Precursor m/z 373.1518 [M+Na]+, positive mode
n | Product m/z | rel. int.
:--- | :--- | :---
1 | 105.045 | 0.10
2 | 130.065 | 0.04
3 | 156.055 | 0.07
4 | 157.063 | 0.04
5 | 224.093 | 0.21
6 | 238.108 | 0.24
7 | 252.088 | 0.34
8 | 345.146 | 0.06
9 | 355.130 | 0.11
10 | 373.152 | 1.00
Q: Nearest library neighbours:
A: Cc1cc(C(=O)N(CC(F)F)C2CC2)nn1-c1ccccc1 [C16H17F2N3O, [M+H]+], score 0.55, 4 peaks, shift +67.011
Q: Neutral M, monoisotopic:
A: 350.1630
Q: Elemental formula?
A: C21H22N2O3
Q: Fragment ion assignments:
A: 238.108 C13H15N2NaO+; 130.065 C9H8N+
Q: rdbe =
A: 12
Q: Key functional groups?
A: amide, benzene ring
Q: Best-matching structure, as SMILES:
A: O=C(COc1ccccc1)Nc1ccc2c(c1)N(C(=O)C1CC1)CCC2
Q: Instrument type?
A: Orbitrap ID-X, MSn scans merged into one pseudo-MS2
Q: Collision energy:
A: merged NCE 20/40/45/60
